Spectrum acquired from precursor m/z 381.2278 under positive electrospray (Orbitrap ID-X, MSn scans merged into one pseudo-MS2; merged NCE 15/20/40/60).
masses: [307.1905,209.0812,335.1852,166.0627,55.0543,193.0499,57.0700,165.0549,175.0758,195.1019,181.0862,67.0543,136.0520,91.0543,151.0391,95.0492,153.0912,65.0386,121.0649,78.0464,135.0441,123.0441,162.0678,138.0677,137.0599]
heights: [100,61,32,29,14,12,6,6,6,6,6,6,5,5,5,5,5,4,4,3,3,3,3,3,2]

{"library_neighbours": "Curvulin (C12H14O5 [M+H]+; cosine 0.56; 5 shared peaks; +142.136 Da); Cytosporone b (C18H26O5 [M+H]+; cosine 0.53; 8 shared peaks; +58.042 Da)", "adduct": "[M+H]+", "neutral_mass": "380.2199", "formula": "C21H32O6", "fragments": "335.1852 C19H27O5+; 307.1905 C18H27O4+; 209.0812 C11H13O4+", "class": "Carbonyl compounds", "smiles": "CCCCCCCC(=O)c1cc(OC)c(OC)c(OC)c1CC(=O)OCC"}
